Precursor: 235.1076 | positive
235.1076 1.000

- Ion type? [M+H]+
- Neutral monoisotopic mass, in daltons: 234.1004
- Formula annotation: C12H14N2O3
- Which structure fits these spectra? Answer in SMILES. O=C(O)C1CCCN(C(=O)c2ccncc2)C1
- Which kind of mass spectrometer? Orbitrap ID-X
- Energy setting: NCE 20%
